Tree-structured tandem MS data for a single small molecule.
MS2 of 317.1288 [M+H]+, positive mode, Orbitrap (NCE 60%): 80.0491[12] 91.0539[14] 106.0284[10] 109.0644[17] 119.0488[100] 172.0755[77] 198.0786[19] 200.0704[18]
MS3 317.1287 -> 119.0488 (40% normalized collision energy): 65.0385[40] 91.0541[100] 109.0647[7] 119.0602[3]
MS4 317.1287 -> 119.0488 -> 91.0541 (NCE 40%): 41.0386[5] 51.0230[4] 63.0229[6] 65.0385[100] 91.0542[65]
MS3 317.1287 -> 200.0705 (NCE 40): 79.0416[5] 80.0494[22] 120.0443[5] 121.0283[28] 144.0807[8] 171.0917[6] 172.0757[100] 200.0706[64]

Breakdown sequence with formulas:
C20H17N2O2+ -(C12H10N2O)-> C8H7O+ -(CO)-> C7H7+
Question: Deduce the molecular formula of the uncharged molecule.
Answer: C20H16N2O2
Question: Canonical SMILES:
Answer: Cc1cccc(C(=O)Nc2ccc(C(=O)c3ccncc3)cc2)c1
Question: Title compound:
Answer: N-(4-isonicotinoylphenyl)-3-methylbenzamide
